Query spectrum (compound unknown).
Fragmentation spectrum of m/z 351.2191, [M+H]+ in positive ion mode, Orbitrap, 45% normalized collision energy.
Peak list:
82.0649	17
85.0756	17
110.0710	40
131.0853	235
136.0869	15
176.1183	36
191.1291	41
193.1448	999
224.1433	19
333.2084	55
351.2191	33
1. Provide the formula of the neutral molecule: C21H26N4O
2. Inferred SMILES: O=C(Cc1ccc2c(c1)CCC2)N1CCC(c2nnc3n2CCC3)CC1
